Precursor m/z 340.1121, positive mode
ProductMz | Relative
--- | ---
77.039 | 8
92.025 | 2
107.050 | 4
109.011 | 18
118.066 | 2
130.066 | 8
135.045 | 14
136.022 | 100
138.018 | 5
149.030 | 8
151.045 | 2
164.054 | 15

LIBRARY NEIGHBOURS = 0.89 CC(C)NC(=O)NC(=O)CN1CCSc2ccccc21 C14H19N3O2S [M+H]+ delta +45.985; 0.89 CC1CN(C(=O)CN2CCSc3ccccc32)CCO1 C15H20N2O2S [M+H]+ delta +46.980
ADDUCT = [M+H]+
FORMULA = C18H17N3O2S
FRAGMENTS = 164.054 C9H10NS+, 136.022 C7H6NS+, 109.011 C6H5S+
DIAGNOSTIC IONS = 77.039 = phenyl
NAME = 4-{[5-(4-methoxyphenyl)-1,3,4-oxadiazol-2-yl]methyl}-3,4-dihydro-2H-1,4-benzothiazine
SMILES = COc1ccc(-c2nnc(CN3CCSc4ccccc43)o2)cc1
INSTRUMENT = Bruker timsTOF Pro 2
COLLISION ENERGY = 60 eV
CCS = 181.4
